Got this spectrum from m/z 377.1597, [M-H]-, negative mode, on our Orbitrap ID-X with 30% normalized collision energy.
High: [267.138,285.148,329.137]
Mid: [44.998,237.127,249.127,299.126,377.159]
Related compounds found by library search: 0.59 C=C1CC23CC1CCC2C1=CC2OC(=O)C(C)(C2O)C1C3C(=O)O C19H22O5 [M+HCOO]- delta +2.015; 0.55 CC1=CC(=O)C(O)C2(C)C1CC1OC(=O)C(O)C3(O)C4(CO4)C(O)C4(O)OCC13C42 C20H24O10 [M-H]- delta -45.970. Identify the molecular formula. C20H26O7. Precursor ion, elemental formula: C20H25O7-. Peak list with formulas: 329.137 C19H21O5-; 299.126 C18H19O4-; 285.148 C18H21O3-; 267.138 C18H19O2-; 44.998 CHO2-. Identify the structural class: Organoheterocyclic compounds > Lactones > Gamma butyrolactones. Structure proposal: c1occc1C1CC2(C(=O)O1)C(C)CC1OCC3(O)CCC(O)C2C13CO. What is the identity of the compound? challenge-201.
